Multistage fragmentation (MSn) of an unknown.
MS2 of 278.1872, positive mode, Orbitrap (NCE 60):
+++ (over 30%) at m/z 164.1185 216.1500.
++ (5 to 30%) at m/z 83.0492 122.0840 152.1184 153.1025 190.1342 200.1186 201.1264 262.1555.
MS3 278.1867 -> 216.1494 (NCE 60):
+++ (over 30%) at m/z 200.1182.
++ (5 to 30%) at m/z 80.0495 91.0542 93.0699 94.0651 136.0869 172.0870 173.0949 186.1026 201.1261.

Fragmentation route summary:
C15H24N3O2+ -(C2H6O2)-> C13H18N3+
adduct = [M+H]+
formula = C15H23N3O2
smiles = Cc1cc(C(C)C)nc(N2CCC(CC(=O)O)CC2)n1
name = 2-{1-[4-methyl-6-(propan-2-yl)pyrimidin-2-yl]piperidin-4-yl}acetic acid
